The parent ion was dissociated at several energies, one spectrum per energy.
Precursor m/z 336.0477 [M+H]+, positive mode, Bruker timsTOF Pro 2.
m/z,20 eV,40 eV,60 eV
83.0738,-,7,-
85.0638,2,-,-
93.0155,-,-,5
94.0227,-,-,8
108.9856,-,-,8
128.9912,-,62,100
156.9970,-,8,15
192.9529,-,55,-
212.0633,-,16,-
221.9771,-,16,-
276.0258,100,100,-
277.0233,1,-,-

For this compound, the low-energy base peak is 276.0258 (C11H12ClFNO2S+) and the high-energy base peak is 128.9912 (C6H3ClF+).
1. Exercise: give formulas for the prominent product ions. 276.0258 C11H12ClFNO2S+, 192.9529 C6H3ClFO2S+, 128.9912 C6H3ClF+
2. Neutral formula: C13H15ClFNO4S
3. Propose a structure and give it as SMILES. O=C(O)CC1CCCCN1S(=O)(=O)c1cc(F)cc(Cl)c1
4. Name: 2-[1-(3-chloro-5-fluorobenzenesulfonyl)piperidin-2-yl]acetic acid
